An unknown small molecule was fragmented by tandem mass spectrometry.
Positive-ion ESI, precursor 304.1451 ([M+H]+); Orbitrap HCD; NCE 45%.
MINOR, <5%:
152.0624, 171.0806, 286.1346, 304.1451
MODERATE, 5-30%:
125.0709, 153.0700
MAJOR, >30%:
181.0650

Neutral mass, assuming [M+H]+: 304.1451 - 1.0073 = 303.1378 Da.
Neutral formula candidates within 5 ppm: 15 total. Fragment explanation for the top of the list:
C16H18FN3O2 -1.6 ppm, 100%
C19H17N3O +2.2 ppm, 100%
C17H22NO2P -3.3 ppm, 91%
C9H15F2N9O +3.5 ppm, 100%
C11H21N5O3S +4.3 ppm, 99%
Rather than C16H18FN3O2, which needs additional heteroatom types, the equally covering C19H17N3O is selected (+2.2 ppm, RDBE 13).
Can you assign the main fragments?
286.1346 C19H16N3+, loss of water (H2O)
181.0650 C13H9O+, loss of C6H9N3
153.0700 C12H9+, loss of C7H9N3O
Substructure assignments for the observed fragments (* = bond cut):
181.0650 *C(=O)c1ccc(-c2ccccc2)cc1
153.0700 *c1ccc(-c2ccccc2)cc1
This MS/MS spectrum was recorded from O=C(Nc1nc(C)cc(C)n1)c1ccc(-c2ccccc2)cc1, which has the formula C19H17N3O.
